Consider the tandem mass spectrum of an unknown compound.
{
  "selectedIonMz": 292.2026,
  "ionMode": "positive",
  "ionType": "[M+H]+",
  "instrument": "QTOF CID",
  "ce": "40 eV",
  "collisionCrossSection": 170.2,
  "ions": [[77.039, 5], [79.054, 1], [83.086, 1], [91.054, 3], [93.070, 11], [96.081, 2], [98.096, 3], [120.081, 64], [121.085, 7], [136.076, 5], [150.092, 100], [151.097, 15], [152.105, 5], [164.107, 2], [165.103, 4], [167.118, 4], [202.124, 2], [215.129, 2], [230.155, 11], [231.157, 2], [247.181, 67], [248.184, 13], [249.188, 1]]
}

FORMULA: C16H25N3O2
SMILES: n1cc(C)c(OC)c(C)c1CNC1(C(N)=O)CCCCC1
NAME: 1-{[(4-methoxy-3,5-dimethylpyridin-2-yl)methyl]amino}cyclohexane-1-carboxamide
